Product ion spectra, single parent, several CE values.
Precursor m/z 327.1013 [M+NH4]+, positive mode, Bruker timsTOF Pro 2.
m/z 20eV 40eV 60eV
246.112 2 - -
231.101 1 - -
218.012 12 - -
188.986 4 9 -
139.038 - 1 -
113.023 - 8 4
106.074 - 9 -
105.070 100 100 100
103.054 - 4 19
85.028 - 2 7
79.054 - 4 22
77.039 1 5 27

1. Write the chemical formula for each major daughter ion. 218.012 C7H8NO5S+; 105.070 C8H9+; 103.054 C8H7+; 79.054 C6H7+; 77.039 C6H5+
2. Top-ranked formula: C14H15NO5S
3. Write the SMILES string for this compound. c1ccc(CNS(=O)(=O)c2ccc(C(=O)OC)o2)c(C)c1
